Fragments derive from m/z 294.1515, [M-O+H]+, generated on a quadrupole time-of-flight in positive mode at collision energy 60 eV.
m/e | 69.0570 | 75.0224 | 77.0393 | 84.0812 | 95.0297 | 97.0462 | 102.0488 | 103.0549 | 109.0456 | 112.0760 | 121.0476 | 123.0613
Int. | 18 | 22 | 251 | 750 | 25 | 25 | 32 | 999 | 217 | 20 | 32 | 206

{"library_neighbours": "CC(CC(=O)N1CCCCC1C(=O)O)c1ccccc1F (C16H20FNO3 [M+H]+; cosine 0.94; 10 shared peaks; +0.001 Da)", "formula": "C16H23NO3S", "name": "2-(oxolan-3-yl)-N-(1,2,3,4-tetrahydronaphthalen-1-yl)ethane-1-sulfonamide", "smiles": "O=S(=O)(CCC1CCOC1)NC1CCCc2ccccc21"}
